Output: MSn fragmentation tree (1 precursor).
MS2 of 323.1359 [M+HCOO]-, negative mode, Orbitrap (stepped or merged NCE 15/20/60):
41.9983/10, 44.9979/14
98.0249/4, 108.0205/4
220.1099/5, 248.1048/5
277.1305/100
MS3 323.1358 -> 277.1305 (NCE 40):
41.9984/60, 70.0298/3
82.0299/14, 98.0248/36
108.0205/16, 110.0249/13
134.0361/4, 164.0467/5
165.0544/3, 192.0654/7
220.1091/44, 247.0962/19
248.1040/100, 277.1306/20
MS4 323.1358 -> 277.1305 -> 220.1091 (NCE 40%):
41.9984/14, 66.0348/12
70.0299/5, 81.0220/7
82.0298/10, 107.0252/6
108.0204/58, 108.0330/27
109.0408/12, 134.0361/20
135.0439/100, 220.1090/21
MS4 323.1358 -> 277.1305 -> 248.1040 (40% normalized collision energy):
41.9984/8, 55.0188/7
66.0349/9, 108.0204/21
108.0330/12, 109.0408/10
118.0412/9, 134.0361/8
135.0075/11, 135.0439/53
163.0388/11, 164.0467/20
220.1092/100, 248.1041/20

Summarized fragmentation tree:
C14H19N4O5- -(CH2O2)-> C13H17N4O3- -(C2H3NO)-> C11H14N3O2-
C14H19N4O5- -(CH2O2)-> C13H17N4O3- -(CH3N)-> C12H14N3O3-
1. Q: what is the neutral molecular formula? C13H18N4O3
2. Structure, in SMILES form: O=C1CC(C(=O)Nc2cnn(CC3CCCO3)c2)CN1
